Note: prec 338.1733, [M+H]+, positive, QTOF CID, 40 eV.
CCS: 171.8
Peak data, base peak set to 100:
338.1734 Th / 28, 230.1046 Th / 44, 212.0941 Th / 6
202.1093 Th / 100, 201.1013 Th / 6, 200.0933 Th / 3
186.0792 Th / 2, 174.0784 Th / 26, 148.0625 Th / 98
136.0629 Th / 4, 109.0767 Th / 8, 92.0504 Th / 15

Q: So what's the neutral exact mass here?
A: 337.1651
Q: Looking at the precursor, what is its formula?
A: C17H20N7O+
Q: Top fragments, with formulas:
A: 230.1046 C11H12N5O+; 202.1093 C10H12N5+; 174.0784 C8H8N5+; 148.0625 C6H6N5+; 92.0504 C6H6N+
Q: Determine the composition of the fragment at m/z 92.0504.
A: C6H6N+
Q: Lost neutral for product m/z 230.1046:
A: C6H8N2
Q: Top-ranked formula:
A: C17H19N7O
Q: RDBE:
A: 12
Q: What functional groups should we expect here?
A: amide, aniline nitrogen, pyridine, piperidine, pyrazole, pyrimidine
Q: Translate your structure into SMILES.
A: O=C(NCc1cccnc1)C1CCN(c2ncnc3[nH]ncc23)CC1
